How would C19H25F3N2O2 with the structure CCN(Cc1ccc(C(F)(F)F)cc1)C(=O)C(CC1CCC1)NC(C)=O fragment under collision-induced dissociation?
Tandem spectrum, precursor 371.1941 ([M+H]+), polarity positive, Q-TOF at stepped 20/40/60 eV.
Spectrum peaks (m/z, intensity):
204.1001	100
98.0967	91
159.0420	84
140.1075	53
168.1024	18
81.0701	7
109.0452	7
Collision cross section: 184.7
